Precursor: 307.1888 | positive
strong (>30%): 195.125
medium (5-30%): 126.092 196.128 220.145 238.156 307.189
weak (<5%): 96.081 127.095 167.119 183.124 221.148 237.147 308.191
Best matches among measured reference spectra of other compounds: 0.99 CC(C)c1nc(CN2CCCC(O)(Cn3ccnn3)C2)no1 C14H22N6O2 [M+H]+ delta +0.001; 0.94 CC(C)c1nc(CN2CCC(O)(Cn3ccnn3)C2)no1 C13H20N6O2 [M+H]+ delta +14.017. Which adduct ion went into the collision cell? [M+H]+. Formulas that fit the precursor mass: C11H23FN6O3 (-0.1 ppm), C13H27ClN4O2 (-2.4 ppm), C16H25F3O2 (+2.8 ppm), C14H22N6O2 (+3.6 ppm), C11H23F5N4 (-9.0 ppm); 18 CHNOPSFCl formulas within 10 ppm. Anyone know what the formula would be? C14H22N6O2. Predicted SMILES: CCCc1nc(CN2CCCC(O)(Cn3ccnn3)C2)no1. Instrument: Bruker timsTOF Pro 2. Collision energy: 20 eV.
